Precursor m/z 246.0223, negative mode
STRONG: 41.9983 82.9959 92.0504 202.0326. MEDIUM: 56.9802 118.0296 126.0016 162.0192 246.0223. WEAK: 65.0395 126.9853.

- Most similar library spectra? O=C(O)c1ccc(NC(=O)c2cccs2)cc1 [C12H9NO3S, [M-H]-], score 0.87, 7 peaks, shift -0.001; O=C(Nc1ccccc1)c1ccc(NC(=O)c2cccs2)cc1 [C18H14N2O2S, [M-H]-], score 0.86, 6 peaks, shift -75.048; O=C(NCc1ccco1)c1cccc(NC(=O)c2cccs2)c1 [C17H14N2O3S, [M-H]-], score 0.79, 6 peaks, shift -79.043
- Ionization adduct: [M-H]-
- Formulas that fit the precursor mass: C7H16Cl2NO2P (0.0 ppm), C6H12Cl2FN3O2 (+2.1 ppm), C12H9NO3S (-3.0 ppm), C10H3F2N5O (-4.0 ppm); 11 CHNOPSFCl formulas within 5 ppm
- Which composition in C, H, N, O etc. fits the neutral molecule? C12H9NO3S
- Anything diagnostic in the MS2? 41.9983 = cyanate
- Notes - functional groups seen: carboxylic acid, amide, benzene ring, thiophene
- Which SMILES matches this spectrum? O=C(O)c1cccc(NC(=O)c2cccs2)c1
- Instrument: Orbitrap ID-X, MSn scans merged into one pseudo-MS2
- Energy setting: NCE 20/30/40/60 merged
